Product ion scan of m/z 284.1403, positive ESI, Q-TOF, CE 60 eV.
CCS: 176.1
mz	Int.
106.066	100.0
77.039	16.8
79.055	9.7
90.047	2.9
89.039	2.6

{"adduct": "[M+H]+", "formula": "C16H17N3O2", "smiles": "NC(=O)c1ccc(Cn2cnc(C3CCC3)cc2=O)cc1"}
